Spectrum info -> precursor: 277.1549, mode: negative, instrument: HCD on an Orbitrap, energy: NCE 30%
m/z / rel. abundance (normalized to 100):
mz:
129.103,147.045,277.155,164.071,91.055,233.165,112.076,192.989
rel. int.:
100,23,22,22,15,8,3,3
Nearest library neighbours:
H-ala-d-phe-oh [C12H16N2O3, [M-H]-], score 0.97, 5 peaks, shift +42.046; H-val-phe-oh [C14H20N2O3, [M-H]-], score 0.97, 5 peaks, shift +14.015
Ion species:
[M-H]-
Mass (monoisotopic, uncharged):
278.1630
Empirical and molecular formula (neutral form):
C15H22N2O3
Which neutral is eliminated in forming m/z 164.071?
C6H11NO
Moieties:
carboxylic acid; amide; primary amine; benzene ring
Structure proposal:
CC(C)CC(N)C(=O)NC(Cc1ccccc1)C(=O)O
Identified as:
H-leu-phe-oh
